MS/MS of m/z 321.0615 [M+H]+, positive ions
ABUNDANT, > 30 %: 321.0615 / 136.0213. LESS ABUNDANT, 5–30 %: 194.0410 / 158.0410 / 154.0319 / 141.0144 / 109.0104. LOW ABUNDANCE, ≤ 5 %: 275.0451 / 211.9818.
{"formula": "C14H10F2N4OS", "smiles": "n1(-c2ccsc2)cc(CNC(=O)c2c(F)cccc2F)nn1", "instrument": "Orbitrap ID-X", "collision_energy": "20% (normalized)"}
